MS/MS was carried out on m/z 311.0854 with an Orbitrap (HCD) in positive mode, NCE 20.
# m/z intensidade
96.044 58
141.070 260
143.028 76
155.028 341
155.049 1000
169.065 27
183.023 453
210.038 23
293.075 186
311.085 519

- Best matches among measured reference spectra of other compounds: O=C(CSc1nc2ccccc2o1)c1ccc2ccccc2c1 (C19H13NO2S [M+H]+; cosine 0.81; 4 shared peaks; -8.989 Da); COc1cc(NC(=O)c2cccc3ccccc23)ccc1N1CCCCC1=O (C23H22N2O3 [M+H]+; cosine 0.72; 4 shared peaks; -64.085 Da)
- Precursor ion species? [M+H]+
- Suggest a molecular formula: C17H14N2O2S
- Losses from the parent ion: H2O (water) to 293.075
- Chemotaxonomic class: Naphthalenes
- Connectivity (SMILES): Cc1cc(=O)nc(SCC(=O)c2cccc3ccccc23)[nH]1
